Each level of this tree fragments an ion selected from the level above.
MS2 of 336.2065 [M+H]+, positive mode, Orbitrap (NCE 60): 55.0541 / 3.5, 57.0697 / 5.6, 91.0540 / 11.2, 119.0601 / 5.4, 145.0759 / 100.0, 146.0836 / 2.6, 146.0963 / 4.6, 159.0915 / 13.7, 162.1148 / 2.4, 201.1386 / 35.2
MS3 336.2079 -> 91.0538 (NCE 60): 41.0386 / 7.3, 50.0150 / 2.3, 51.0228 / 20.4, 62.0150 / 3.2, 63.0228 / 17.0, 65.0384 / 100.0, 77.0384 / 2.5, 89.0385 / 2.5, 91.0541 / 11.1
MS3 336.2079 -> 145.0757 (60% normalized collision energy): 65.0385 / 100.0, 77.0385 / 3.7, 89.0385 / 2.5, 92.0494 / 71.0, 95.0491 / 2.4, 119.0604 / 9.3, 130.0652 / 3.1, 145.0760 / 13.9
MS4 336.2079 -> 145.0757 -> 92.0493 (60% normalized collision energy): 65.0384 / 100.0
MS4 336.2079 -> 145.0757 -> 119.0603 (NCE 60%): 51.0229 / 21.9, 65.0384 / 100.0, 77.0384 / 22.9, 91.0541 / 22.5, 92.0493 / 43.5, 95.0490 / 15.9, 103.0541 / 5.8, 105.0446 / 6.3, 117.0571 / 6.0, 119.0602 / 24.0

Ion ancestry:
C21H26N3O+ -(C14H19N3O)-> C7H7+
C21H26N3O+ -(C12H17NO)-> C9H9N2+ -(C3H3N)-> C6H6N+
C21H26N3O+ -(C12H17NO)-> C9H9N2+ -(C2H2)-> C7H7N2+
Predicted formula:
C21H25N3O
SMILES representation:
CC(C)Cn1c(C(C)NC(=O)Cc2ccccc2)nc2ccccc21
